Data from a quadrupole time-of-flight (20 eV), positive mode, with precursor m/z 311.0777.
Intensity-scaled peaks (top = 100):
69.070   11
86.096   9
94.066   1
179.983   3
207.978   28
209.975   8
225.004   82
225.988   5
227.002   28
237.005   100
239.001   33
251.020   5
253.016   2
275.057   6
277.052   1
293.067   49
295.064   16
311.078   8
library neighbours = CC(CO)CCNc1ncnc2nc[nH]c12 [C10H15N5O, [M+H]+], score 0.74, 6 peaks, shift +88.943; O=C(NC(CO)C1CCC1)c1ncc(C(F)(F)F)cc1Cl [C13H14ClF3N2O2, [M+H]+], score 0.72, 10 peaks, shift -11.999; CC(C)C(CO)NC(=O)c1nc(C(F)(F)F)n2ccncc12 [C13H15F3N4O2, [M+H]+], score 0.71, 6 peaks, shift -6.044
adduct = [M+H]+
formula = C12H14ClF3N2O2
fragments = 293.067 C12H13ClF3N2O+, 237.005 C8H5ClF3N2O+, 225.004 C7H5ClF3N2O+, 207.978 C7H2ClF3NO+, 69.070 C5H9+
rdbe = 5
smiles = CC(C)C(O)CNC(=O)c1ncc(C(F)(F)F)cc1Cl
name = 3-chloro-N-(2-hydroxy-3-methylbutyl)-5-(trifluoromethyl)pyridine-2-carboxamide
